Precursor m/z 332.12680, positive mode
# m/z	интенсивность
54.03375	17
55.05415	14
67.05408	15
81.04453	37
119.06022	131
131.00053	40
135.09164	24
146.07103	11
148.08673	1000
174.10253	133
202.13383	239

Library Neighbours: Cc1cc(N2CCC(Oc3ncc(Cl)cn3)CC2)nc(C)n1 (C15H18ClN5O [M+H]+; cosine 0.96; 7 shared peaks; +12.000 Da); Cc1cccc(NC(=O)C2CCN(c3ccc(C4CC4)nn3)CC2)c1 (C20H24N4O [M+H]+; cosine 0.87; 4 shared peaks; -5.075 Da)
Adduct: [M+H]+
Candidate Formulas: C11H23F2N3O2S2 (-1.4 ppm), C16H18ClN5O (-1.4 ppm), C13H21N3O5S (-2.0 ppm), C13H24ClF2NO2S (+3.3 ppm); 31 CHNOPSFCl formulas within 5 ppm
Formula: C16H18ClN5O
Fragments: 202.13383 C12H16N3+, 174.10253 C10H12N3+, 148.08673 C8H10N3+, 131.00053 C4H4ClN2O+, 119.06022 C7H7N2+, 81.04453 C4H5N2+
Smiles: Clc1cnc(OC2CCN(c3ccnc(C4CC4)n3)CC2)nc1
Instrument: Orbitrap ID-X
Collision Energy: 60% (normalized)
